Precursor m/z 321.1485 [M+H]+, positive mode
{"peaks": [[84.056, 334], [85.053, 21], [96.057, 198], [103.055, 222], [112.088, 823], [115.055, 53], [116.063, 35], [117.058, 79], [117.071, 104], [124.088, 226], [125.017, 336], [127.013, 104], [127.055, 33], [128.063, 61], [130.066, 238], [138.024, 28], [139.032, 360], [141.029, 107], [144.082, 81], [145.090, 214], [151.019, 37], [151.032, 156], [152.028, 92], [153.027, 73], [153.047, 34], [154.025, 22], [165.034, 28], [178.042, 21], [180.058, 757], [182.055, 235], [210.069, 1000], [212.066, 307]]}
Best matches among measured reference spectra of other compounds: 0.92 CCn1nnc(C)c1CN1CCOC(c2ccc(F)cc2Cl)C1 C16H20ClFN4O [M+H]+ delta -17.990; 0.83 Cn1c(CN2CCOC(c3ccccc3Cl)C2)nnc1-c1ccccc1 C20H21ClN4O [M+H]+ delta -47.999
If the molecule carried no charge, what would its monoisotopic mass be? 320.1404
What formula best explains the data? C16H21ClN4O
Which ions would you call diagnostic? 125.017 = chlorobenzyl
What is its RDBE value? 8
Which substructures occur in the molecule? tertiary amine; benzene ring; morpholine; aryl chloride
Q: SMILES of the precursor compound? c1(C2CN(Cc3c(C)nnn3CC)CCO2)ccc(Cl)cc1
Which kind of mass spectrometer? Bruker timsTOF Pro 2
CE: 40 eV
Collision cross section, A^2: 181.1
